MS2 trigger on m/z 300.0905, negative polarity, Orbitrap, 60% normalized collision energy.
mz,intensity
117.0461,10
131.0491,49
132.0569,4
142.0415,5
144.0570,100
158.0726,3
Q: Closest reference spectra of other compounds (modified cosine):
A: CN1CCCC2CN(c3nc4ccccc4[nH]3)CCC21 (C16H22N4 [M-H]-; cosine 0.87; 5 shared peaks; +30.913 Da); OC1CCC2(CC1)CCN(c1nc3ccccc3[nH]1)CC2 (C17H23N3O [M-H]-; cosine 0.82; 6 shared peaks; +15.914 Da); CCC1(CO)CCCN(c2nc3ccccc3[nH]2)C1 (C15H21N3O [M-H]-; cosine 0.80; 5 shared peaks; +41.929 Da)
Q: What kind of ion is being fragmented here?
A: [M-H]-
Q: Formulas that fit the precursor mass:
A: C16H16ClN3O (-1.4 ppm), C10H17F2NO7 (+1.6 ppm), C9H15F4N5S (-2.2 ppm); 15 CHNOPSFCl formulas within 5 ppm
Q: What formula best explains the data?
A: C16H16ClN3O
Q: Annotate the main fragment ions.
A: 144.0570 C8H6N3-, 142.0415 C8H4N3-, 117.0461 C7H5N2-
Q: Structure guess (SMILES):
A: C(O)CNc1nc2ccccc2n1Cc1cccc(Cl)c1
